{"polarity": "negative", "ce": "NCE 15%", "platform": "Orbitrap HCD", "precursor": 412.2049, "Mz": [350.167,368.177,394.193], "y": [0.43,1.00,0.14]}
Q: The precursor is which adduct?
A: [M-H]-
Q: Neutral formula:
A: C21H28BN3O5
Q: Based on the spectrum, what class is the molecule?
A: Organic acids and derivatives > Carboxylic acids and derivatives > Amino acids, peptides, and analogues
Q: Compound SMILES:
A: CC(C)CC(NC(=O)C(NC(=O)c1cccc(-c2ccccc2)n1)C(C)O)B(O)O
Q: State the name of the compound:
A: Delanzomib
